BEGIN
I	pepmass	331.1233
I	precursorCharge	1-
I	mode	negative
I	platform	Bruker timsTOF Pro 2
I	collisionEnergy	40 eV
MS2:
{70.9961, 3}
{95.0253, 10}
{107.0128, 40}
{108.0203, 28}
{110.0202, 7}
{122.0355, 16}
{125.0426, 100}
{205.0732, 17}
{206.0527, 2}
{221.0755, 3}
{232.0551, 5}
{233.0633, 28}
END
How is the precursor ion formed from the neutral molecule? [M-H]-
Proposed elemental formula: C16H20N4O2S
Which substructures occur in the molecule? amide, thiophene, pyrazole
Which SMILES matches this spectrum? CCc1sc(C(=O)Nc2cnn(CC(=O)NC3CC3)c2)cc1C
